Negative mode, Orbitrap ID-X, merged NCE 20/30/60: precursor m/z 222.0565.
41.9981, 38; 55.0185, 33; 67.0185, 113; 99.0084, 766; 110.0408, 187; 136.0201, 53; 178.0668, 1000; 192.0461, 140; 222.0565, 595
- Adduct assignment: [M-H]-
- Give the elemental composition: C11H10FNO3
- Which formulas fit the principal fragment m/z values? 192.0461 C10H7FNO2-; 178.0668 C10H9FNO-; 110.0408 C6H5FN-; 99.0084 C4H3O3-; 67.0185 C4H3O-
- RDBE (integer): 7
- What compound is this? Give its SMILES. O=C(O)C1CC(=O)N(c2ccc(F)cc2)C1
